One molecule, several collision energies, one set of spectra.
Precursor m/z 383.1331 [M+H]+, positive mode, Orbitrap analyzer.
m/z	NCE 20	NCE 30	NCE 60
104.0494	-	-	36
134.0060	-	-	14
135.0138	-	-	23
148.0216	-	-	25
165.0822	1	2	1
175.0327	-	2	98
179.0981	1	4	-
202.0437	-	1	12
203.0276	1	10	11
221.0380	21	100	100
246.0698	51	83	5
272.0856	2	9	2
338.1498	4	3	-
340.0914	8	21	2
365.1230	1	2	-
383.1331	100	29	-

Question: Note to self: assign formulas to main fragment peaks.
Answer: 340.0914 C18H15FN3OS+; 246.0698 C12H12N3OS+; 203.0276 C10H7N2OS+; 202.0437 C10H8N3S+; 175.0327 C9H7N2S+; 104.0494 C7H6N+
Question: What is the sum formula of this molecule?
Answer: C20H19FN4OS
Question: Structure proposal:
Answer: O=C(c1csc(Nc2ccccc2)n1)N1CCN(c2ccccc2F)CC1
